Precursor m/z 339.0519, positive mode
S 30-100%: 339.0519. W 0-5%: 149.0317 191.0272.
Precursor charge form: [M+H]+
Calc. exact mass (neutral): 338.0449
Write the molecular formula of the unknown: C14H9F3N4OS
Give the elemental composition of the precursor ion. C14H10F3N4OS+
Assign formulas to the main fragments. 191.0272 C9H7N2OS+; 149.0317 C5H4F3N2+
Output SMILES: Cc1nc2cc(NC(=O)c3nccc(C(F)(F)F)n3)ccc2s1
Instrument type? Orbitrap ID-X
Which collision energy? NCE 20%
